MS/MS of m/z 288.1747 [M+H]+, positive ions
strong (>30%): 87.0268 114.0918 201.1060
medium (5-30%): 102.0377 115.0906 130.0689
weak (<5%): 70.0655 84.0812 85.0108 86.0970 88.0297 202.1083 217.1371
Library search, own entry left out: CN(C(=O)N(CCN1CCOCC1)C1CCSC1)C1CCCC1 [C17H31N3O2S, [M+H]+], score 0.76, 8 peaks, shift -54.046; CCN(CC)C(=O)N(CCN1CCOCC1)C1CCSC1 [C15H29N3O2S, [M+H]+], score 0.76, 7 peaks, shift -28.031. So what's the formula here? C13H25N3O2S. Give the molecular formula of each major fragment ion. 201.1060 C9H17N2OS+; 130.0689 C6H12NS+; 114.0918 C6H12NO+; 102.0377 C4H8NS+; 87.0268 C4H7S+. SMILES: CCNC(=O)N(CCN1CCOCC1)C1CCSC1. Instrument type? Bruker timsTOF Pro 2. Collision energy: 40 eV. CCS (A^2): 168.0.
